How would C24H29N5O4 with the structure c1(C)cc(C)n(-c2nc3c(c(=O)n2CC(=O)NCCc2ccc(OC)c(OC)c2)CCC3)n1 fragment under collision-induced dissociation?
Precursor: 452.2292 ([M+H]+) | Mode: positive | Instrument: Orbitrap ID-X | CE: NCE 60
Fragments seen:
[231.1238,1.000];[109.0756,0.866];[97.0756,0.452];[165.0907,0.383];[135.0549,0.304];[213.1133,0.244];[243.1239,0.167];[150.0672,0.108]
